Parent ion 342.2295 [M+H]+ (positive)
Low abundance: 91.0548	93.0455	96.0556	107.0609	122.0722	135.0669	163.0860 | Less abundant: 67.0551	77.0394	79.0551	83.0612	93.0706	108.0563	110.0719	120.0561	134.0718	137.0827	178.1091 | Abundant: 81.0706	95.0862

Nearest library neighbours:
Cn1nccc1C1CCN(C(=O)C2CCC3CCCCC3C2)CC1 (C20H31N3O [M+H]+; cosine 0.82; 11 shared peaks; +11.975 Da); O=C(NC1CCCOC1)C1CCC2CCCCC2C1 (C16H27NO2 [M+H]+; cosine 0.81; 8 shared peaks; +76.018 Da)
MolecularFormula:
C19H27N5O
Key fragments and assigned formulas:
110.0719 C5H8N3+, 95.0862 C7H11+, 81.0706 C6H9+, 79.0551 C6H7+, 67.0551 C5H7+
Translate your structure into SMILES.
C1CCC2CCC(C(=O)Nc3cn(C)nc3-c3cnn(C)c3)CC2C1
Name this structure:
N-{1,1'-dimethyl-1H,1'H-[3,4'-bipyrazol]-4-yl}-decahydronaphthalene-2-carboxamide
MS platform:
Bruker timsTOF Pro 2
Which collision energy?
60 eV
Collision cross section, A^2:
195.6
